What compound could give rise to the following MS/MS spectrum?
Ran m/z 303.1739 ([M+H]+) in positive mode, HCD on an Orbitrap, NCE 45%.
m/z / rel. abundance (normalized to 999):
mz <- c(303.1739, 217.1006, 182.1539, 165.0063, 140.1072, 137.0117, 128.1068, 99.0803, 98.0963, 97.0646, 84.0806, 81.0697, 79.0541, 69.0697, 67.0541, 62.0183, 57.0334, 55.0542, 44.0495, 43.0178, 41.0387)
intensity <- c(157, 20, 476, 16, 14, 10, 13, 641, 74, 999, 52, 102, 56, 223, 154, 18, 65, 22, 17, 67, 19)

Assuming [M+H]+, what neutral mass results? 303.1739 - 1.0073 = 302.1666 Da.
Of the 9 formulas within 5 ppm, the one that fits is C14H26N2O3S (+0.7 ppm, RDBE 3).
Given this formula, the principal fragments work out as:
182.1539 C11H20NO+, loss of C3H7NO2S
99.0803 C6H11O+, loss of C8H16N2O2S
98.0963 C6H12N+, loss of C8H15NO3S
97.0646 C6H9O+, loss of C8H18N2O2S
81.0697 C6H9+, loss of C8H18N2O3S
69.0697 C5H9+, loss of C9H18N2O3S
67.0541 C5H7+, loss of C9H20N2O3S
57.0334 C3H5O+, loss of C11H22N2O2S
43.0178 C2H3O+, loss of C12H24N2O2S
Product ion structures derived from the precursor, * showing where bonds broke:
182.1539 *C1CCN(CC2CCOCC2)CC1
99.0803 *CC1CCOCC1
98.0963 *CN1CCC(*)CC1
97.0646 *CC1CCOCC1
What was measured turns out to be O=S(=O)(NC1CCN(CC2CCOCC2)CC1)C1CC1, i.e. C14H26N2O3S.
